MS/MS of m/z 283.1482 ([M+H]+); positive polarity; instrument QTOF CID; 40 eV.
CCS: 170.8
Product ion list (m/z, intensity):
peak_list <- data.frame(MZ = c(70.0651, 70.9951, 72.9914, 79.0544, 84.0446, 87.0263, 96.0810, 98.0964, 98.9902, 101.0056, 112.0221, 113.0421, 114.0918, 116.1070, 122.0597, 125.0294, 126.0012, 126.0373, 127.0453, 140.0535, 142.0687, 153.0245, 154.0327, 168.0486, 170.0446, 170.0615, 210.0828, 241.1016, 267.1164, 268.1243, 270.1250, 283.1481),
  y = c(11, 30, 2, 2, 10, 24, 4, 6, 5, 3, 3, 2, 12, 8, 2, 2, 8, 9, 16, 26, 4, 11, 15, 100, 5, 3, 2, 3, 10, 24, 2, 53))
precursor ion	C14H23N2O2S+
formula	C14H22N2O2S
rdbe	5
groups	amide; morpholine; thiazole
smiles	Cc1nc(C(C)C)sc1C(=O)N1CC(C)OC(C)C1
